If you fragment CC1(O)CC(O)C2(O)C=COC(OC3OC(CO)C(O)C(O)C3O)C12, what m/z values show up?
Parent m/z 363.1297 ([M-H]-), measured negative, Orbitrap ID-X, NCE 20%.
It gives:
|| m/z (Th) || Abundance [%] ||
|| 183.066 || 100 ||
|| 201.077 || 74 ||
|| 89.024 || 38 ||
|| 363.130 || 37 ||
|| 179.056 || 31 ||
|| 59.014 || 22 ||
|| 165.056 || 18 ||
|| 119.035 || 18 ||
|| 113.024 || 17 ||
|| 71.014 || 15 ||
|| 161.045 || 13 ||
|| 157.051 || 12 ||
|| 101.024 || 12 ||
